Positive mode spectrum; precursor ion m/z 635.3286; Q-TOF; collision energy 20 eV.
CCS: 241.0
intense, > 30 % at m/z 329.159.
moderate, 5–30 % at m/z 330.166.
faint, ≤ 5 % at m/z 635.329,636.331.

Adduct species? [2M+Na]+. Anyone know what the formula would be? C15H22N4O3. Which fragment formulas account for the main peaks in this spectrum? 329.159 C15H22N4NaO3+.
